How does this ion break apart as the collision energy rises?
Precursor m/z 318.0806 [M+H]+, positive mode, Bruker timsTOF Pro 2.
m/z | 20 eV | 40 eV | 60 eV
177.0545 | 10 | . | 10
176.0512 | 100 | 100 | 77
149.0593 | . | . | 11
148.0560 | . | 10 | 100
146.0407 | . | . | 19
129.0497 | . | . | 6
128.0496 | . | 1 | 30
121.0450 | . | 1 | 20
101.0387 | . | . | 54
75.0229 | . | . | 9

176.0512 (C10H7FNO+) rules the low-energy spectrum, and 148.0560 (C9H7FN+) rules the high-energy one.
Question: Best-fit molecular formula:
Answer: C16H13ClFN3O
Question: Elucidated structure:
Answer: Cn1cc(C(=O)NCc2ccc(Cl)cn2)c2cc(F)ccc21
